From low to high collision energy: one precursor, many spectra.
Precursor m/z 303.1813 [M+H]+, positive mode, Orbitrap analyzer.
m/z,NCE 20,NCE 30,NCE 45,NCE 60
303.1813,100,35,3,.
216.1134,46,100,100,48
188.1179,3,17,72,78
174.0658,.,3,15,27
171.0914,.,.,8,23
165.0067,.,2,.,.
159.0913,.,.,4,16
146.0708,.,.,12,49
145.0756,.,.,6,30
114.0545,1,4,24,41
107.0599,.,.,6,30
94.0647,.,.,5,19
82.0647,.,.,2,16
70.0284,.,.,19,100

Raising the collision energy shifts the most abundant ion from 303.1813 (C16H23N4O2+) to 70.0284 (C3H4NO+).
Note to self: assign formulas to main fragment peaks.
216.1134 C12H14N3O+, 188.1179 C11H14N3+, 171.0914 C11H11N2+, 159.0913 C10H11N2+, 146.0708 C8H8N3+, 145.0756 C9H9N2+, 114.0545 C5H8NO2+, 107.0599 C6H7N2+
What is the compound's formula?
C16H22N4O2
Top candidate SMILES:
O=C(N1CCOCC1)N1CCC2CN(c3ccccn3)CC21
